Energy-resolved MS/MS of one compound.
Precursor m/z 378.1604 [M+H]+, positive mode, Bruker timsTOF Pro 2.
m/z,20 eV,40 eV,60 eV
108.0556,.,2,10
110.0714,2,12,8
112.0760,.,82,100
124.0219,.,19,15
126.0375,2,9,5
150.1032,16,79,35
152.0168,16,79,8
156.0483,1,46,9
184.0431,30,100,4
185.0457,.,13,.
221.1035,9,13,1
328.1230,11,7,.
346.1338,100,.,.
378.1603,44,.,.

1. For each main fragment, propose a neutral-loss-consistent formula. 346.1338 C16H20N5O2S+; 328.1230 C16H18N5OS+; 221.1035 C10H13N4O2+; 184.0431 C8H10NO2S+; 156.0483 C7H10NOS+; 152.0168 C7H6NOS+; 150.1032 C8H12N3+; 124.0219 C6H6NS+
2. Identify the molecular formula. C17H23N5O3S
3. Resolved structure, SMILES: COC(C)c1nc(C)c(C(=O)NC2CCCN(c3ccn(C)n3)C2=O)s1
